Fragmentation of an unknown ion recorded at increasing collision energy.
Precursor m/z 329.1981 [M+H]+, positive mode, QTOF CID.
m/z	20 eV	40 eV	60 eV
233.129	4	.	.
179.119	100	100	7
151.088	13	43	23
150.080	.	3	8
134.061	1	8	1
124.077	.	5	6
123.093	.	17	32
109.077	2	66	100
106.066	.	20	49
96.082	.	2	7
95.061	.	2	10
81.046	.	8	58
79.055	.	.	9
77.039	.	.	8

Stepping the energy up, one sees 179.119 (C10H15N2O+) lose its lead to 109.077 (C6H9N2+).
Question: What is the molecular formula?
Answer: C18H24N4O2
Question: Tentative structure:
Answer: c1(C(=O)NC2CCCOC2c2cnn(CC)c2)cc(CC)ccn1
